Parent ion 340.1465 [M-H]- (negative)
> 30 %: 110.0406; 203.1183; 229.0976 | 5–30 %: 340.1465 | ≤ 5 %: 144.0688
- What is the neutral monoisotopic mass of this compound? 341.1540
- Formula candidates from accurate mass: C19H20FN3O2 (-0.5 ppm), C9H18F3N9O2 (+0.6 ppm), C21H24ClNO (-2.5 ppm), C12H17F2N9O (+4.0 ppm); 23 CHNOPSFCl formulas within 5 ppm
- Predicted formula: C19H20FN3O2
- Degrees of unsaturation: 11
- Report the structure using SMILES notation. CCC(=O)N1CCc2ccc(NC(=O)Nc3ccccc3F)cc2C1
- MS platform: Orbitrap ID-X
- CE: NCE 15%
